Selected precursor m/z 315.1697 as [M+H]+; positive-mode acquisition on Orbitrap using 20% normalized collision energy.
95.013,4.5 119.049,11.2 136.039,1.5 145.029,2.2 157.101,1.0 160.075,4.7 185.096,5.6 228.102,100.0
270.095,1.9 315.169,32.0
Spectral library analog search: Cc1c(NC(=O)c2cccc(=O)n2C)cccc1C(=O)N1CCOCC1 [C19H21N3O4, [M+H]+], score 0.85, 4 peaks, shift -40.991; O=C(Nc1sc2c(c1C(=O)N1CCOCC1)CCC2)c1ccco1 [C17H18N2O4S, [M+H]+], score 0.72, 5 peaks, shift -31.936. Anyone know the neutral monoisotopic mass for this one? 314.1630. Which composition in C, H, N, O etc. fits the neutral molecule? C18H22N2O3. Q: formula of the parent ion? C18H23N2O3+. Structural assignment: Cc1ccc(C(CNC(=O)c2ccco2)N2CCOCC2)cc1. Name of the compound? N-(2-morpholino-2-(p-tolyl)ethyl)furan-2-carboxamide.
